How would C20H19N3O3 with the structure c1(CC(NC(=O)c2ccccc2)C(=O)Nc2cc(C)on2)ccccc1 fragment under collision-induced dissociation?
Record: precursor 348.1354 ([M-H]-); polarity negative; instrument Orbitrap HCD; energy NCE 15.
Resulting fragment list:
{97.0398, 38} {159.0551, 14} {215.0683, 3} {250.0854, 23} {306.1225, 100} {348.1331, 11}
